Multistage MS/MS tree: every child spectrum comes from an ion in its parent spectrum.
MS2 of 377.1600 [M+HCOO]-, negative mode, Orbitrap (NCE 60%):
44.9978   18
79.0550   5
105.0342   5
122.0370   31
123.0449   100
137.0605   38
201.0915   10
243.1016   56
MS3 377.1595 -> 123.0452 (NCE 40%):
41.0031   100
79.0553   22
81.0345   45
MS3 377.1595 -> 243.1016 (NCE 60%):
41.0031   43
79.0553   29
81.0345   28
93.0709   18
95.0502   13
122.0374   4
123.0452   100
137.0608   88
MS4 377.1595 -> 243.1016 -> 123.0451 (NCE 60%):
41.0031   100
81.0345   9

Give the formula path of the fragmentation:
C20H25O7- -(C13H18O5)-> C7H7O2-
C20H25O7- -(C5H10O4)-> C15H15O3- -(C8H8O)-> C7H7O2-
Formula: C19H24O5
Name: 1-[2-hydroxy-4-(3-hydroxy-5-methylphenoxy)-6-methylphenyl]-3-methylbutane-2,3-diol
Smiles: Cc1cc(O)cc(Oc2cc(C)c(CC(O)C(C)(C)O)c(O)c2)c1
